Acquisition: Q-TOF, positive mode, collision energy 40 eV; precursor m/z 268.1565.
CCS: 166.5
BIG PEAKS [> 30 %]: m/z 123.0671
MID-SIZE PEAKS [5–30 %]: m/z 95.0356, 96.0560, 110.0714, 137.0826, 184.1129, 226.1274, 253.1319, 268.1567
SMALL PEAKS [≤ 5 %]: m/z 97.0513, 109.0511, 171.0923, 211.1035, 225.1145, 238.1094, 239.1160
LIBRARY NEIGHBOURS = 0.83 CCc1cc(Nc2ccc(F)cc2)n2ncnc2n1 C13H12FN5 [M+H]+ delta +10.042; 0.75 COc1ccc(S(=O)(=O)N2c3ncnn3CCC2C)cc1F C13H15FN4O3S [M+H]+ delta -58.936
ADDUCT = [M+H]+
NEUTRAL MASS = 267.1484
CANDIDATE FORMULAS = C12H18FN5O (-1.2 ppm), C15H17N5 (+3.1 ppm), C11H25NO4S (-4.5 ppm), C9H19F2N5O2 (-5.5 ppm), C7H21N7O2S (+5.5 ppm); 13 CHNOPSFCl formulas within 10 ppm
FORMULA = C15H17N5
FRAGMENTS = 253.1319 C14H15N5+; 238.1094 C13H12N5+
NAME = 5-ethyl-N-(4-ethylphenyl)-[1,2,4]triazolo[1,5-a]pyrimidin-7-amine
SMILES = CCc1ccc(Nc2cc(CC)nc3ncnn23)cc1
